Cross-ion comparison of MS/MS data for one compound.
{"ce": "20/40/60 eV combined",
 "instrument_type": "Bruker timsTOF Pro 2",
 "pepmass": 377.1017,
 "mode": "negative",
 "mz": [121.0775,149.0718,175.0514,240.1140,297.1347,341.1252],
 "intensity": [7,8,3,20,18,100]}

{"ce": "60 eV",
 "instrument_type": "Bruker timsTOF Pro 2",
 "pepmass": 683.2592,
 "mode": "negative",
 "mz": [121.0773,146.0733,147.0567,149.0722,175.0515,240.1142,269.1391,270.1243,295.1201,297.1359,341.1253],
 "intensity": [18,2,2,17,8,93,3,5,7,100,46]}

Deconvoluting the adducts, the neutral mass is 342.1323 from 377.1017 as [M+Cl]-; 342.1332 from 683.2592 as [2M-H]-.
Question: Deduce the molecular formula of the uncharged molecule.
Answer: C17H18N4O4
Question: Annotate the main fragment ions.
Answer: from the [2M-H]- precursor, 341.1253 C17H17N4O4-; 297.1359 C16H17N4O2-; 240.1142 C14H14N3O-; 149.0722 C8H9N2O-; 121.0773 C7H9N2-
Question: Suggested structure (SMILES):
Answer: O=C(O)CNC(=O)c1ccc(NC(=O)c2cnn3c2CCCC3)cc1
